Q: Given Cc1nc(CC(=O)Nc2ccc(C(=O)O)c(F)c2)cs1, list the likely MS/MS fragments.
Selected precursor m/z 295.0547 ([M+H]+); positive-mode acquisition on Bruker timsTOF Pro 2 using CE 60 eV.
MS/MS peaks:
```text
m/z:138.0349, rel:0.08, id:C7H5FNO+
m/z:131.0493, rel:0.08
m/z:112.0217, rel:0.44, id:C5H6NS+
m/z:110.0404, rel:0.10, id:C6H5FN+
m/z:110.0374, rel:0.05
m/z:103.0566, rel:0.08
m/z:97.0112, rel:0.04, id:C5H5S+
m/z:91.0524, rel:0.04
m/z:90.0333, rel:0.10, id:C6H4N+
m/z:83.0299, rel:0.11
m/z:77.0399, rel:0.03
m/z:70.9953, rel:1.00
```
CCS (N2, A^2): 170.1
